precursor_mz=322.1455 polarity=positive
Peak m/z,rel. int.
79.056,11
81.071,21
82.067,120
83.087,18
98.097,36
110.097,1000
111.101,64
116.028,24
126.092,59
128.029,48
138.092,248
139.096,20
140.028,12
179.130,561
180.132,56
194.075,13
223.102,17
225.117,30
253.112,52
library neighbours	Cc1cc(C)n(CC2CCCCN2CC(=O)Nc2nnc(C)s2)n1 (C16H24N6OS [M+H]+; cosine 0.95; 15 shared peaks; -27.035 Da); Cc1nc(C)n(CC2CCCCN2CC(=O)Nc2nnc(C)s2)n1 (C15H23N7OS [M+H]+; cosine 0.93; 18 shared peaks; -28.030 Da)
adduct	[M+H]+
neutral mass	321.1372
formula	C13H19N7OS
fragments	253.112 C11H17N4OS+, 179.130 C9H15N4+, 138.092 C8H12NO+, 128.029 C4H6N3S+, 126.092 C7H12NO+, 110.097 C7H12N+, 98.097 C6H12N+, 82.067 C5H8N+
rdbe	8
smiles	Cc1nnc(NC(=O)CN2CCCCC2Cn2cncn2)s1
instrument	Bruker timsTOF Pro 2
collision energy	40 eV
ccs	173.1
